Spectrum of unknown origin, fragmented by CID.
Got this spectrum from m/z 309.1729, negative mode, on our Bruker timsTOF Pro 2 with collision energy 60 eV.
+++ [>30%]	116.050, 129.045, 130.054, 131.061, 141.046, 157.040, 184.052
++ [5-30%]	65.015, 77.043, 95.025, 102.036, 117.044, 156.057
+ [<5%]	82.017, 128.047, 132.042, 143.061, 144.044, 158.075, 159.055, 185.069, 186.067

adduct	[M-H]-
neutral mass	310.1794
precursor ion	C18H21N4O-
fragments	184.052 C10H6N3O-, 156.057 C9H6N3-, 141.046 C9H5N2-, 95.025 C4H3N2O-, 65.015 C3HN2-
formula	C18H22N4O
rdbe	10
groups	amide; secondary amine; benzene ring; pyrrolidine; pyrazole
smiles	O=C(Nc1cnn(-c2ccccc2)c1)C1CC2CCCCC2N1
